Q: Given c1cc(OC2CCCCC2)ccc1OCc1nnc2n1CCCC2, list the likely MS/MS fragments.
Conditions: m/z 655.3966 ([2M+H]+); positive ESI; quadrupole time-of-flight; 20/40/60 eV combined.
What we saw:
{328.203(100%), 137.095(16%), 246.125(14%), 136.087(7%)}
